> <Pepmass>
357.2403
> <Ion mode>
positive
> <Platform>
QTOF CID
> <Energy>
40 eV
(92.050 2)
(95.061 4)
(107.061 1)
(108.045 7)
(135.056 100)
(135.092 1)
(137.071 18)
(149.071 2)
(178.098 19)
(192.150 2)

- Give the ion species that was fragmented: [M+H]+
- Precursor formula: C19H29N6O+
- The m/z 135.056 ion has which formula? C7H7N2O+
- Neutral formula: C19H28N6O
- Predicted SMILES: CNC(=O)c1cccnc1N(C)CC1CCCN(C)C1c1cnn(C)c1
